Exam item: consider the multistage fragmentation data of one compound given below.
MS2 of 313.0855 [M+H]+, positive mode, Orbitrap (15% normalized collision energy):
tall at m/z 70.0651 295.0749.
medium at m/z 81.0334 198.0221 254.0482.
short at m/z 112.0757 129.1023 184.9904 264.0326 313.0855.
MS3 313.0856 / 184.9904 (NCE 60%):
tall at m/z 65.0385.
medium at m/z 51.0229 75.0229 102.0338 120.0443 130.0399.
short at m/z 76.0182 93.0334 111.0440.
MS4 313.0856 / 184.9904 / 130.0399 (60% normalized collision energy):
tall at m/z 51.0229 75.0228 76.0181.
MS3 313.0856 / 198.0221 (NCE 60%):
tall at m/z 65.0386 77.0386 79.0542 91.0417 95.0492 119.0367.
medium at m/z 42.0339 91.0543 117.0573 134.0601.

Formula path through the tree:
C13H17N2O5S+, minus C6H12N2O gives C7H5O4S+
C13H17N2O5S+, minus C5H9NO2 gives C8H8NO3S+
formula: C13H16N2O5S
smiles: CNC(=O)C1CCCN1S(=O)(=O)c1ccccc1C(=O)O
